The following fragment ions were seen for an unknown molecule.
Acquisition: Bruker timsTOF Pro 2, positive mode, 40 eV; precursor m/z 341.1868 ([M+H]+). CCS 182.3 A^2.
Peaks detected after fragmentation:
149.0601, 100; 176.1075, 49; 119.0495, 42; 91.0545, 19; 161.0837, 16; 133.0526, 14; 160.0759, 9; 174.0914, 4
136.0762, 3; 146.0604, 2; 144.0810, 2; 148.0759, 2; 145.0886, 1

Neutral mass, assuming [M+H]+: 341.1868 - 1.0073 = 340.1795 Da.
Candidates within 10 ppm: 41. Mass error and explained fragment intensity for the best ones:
C13H24N8OS +0.4 ppm, 100%
C17H25FN2O4 -0.9 ppm, 100%
C20H24N2O3 +2.4 ppm, 100%
Equal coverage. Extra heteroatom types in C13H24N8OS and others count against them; C20H24N2O3 stands (+2.4 ppm, RDBE 10).
Fragment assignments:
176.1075 C11H14NO+, loss of C9H11NO2
161.0837 C10H11NO+, loss of C10H14NO2
160.0759 C10H10NO+, loss of C10H15NO2
149.0601 C9H9O2+, loss of C11H16N2O
133.0526 C8H7NO+, loss of C12H18NO2
119.0495 C8H7O+, loss of C12H18N2O2
91.0545 C7H7+, loss of C13H18N2O3; benzyl/tropylium
The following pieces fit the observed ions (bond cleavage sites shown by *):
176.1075 *C1CCN(c2ccccc2OC)C1
161.0837 *Oc1ccccc1N1CCC(*)C1
160.0759 *Oc1ccccc1N1CCC(*)C1
149.0601 *C(=O)c1ccccc1COC
Note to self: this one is COCc1ccccc1C(=O)NC1CCN(c2ccccc2OC)C1, C20H24N2O3.
